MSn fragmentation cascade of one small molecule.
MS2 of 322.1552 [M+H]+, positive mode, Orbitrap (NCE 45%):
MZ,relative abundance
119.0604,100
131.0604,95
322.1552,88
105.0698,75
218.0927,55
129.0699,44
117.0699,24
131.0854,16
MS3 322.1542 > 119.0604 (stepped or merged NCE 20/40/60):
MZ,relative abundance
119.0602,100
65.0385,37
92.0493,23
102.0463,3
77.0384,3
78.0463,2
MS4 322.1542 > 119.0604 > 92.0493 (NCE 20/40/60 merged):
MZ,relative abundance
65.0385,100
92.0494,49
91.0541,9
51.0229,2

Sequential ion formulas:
C19H20N3O2+ -(C12H13NO2)-> C7H7N2+ -(CHN)-> C6H6N+
- Which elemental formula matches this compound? C19H19N3O2
- Structure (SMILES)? O=C(Cn1cnc2ccccc21)NCC1Cc2ccccc2CO1
